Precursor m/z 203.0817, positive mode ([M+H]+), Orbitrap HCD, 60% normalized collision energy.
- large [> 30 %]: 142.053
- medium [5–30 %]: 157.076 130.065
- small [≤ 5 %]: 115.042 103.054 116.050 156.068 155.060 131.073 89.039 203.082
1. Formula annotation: C11H10N2O2
2. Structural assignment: Cn1cc(-c2ccccc2)nc1C(=O)O
